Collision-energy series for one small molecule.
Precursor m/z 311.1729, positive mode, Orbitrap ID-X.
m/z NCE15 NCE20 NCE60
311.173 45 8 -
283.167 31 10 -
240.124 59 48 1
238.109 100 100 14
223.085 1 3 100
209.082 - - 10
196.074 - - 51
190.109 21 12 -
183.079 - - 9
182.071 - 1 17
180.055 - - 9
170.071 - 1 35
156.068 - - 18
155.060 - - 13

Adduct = [M+H]+
Formula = C15H18N8
Smiles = CNc1ncc(-c2nnnn2-c2ccccc2)c(CN(C)C)n1
